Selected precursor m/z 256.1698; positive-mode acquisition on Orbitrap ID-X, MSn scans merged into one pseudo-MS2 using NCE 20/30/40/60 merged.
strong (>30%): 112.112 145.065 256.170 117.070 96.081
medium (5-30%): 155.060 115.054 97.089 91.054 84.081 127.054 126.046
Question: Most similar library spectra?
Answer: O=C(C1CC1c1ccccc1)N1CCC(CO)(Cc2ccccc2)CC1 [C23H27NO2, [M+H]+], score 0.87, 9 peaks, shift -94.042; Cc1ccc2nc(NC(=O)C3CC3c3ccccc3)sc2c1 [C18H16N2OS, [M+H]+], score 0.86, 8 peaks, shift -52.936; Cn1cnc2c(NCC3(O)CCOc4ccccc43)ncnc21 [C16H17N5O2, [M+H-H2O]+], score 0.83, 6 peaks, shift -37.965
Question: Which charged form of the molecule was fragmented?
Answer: [M+H-H2O]+
Question: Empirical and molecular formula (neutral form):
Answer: C17H23NO2
Question: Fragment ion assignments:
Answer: 145.065 C10H9O+; 117.070 C9H9+; 115.054 C9H7+; 112.112 C7H14N+; 97.089 C6H11N+; 96.081 C6H10N+; 91.054 C7H7+; 84.081 C5H10N+
Question: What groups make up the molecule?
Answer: amide; alcohol; benzene ring; pyrrolidine
Question: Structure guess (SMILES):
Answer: CC(C)(O)C1CCCN1C(=O)C1CC1c1ccccc1
